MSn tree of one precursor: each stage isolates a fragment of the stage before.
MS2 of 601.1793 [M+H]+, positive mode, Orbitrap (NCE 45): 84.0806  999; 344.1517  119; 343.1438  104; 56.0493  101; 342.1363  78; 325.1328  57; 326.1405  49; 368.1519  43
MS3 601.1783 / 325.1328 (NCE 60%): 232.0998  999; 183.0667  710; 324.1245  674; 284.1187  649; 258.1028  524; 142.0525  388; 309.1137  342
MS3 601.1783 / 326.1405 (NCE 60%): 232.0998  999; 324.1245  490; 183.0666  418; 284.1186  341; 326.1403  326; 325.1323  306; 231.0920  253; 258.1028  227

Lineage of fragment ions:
C31H30ClN6O3S+, minus C11H14ClNO3S gives C20H16N5+
Empirical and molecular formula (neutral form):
C31H29ClN6O3S
Identify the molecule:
Kira8
Give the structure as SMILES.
n1ccc(-c2cccnc2Oc2c(C)ccc3c(NS(=O)(=O)c4ccccc4Cl)cccc23)nc1NC1CCCNC1
